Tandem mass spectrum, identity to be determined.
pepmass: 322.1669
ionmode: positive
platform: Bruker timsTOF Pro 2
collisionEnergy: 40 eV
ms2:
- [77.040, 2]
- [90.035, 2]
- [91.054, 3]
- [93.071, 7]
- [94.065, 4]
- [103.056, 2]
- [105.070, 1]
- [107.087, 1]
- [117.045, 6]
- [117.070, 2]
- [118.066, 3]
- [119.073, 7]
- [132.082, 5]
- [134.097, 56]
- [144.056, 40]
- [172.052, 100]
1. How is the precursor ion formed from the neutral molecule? [M+H]+
2. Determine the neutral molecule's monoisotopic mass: 321.1590
3. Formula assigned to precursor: C18H20N5O+
4. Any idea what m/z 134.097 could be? C9H12N+
5. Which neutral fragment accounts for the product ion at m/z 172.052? C9H14N2
6. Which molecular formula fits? C18H19N5O
7. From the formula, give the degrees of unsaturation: 12
8. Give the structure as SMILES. Cn1cccc1C1CCCN1C(=O)c1ccc(-c2ncn[nH]2)cc1
